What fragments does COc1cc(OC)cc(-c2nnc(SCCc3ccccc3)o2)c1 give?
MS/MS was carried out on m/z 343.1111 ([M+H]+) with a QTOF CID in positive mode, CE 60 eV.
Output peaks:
77.0390 44
79.0546 36
103.0546 45
105.0703 100
122.0362 4
